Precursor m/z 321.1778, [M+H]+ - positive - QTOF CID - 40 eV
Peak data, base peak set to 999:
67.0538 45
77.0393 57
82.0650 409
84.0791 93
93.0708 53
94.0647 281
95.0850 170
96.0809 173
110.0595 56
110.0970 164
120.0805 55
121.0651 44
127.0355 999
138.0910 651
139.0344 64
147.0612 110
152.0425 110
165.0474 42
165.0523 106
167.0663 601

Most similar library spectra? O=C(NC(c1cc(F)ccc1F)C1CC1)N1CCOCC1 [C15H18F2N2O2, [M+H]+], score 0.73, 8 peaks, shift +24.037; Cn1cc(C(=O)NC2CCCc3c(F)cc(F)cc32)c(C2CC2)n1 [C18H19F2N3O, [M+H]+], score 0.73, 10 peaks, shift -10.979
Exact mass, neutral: 320.1700
Candidate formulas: C20H26ClF (-0.6 ppm), C18H22F2N2O (+1.6 ppm), C12H24F4N2O3 (-5.6 ppm), C14H29N2O2PS (+5.6 ppm); 25 CHNOPSFCl formulas within 10 ppm
Determine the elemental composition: C18H22F2N2O
Substructure-indicative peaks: 84.0791 = tetrahydropyridinium (piperidine type)
RDBE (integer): 8
Annotation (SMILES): O=C1CCC(NC2CC(c3cc(F)cc(F)c3)C2)C2(CCC2)N1
Name: 9-{[3-(3,5-difluorophenyl)cyclobutyl]amino}-5-azaspiro[3.5]nonan-6-one
